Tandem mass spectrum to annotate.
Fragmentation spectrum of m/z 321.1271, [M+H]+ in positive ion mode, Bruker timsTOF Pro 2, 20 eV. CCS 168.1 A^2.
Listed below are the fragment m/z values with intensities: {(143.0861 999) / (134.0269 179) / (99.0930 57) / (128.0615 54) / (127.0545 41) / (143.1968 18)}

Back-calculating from [M+H]+, 321.1271 - 1.0073 yields a neutral mass of 320.1198 Da.
Accurate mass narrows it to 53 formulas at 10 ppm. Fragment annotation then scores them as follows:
C14H14F2N6O +0.3 ppm, 99%
C16H20N2O3S +1.1 ppm, 99%
C16H18ClFN4 -1.8 ppm, 99%
C17H13FN6 +3.9 ppm, 99%
C9H14F6N6 +4.4 ppm, 99%
Coverage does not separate C16H20N2O3S from C17H13FN6; the formula is C16H20N2O3S (+1.1 ppm, RDBE 8).
Top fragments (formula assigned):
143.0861 C11H11+, loss of C5H10N2O3S
134.0269 C4H8NO2S+, loss of C12H13NO
128.0615 C10H8+, loss of C6H13N2O3S
127.0545 C10H7+, loss of C6H14N2O3S
99.0930 C5H11N2+, loss of C11H10O3S
Confirmed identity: N-{1H,1aH,2H,3H,7bH-cyclopropa[a]naphthalen-1-yl}-2-(1,1-dioxo-1lambda6,2-thiazolidin-2-yl)acetamide, C16H20N2O3S, O=C(CN1CCCS1(=O)=O)NC1C2CCc3ccccc3C21
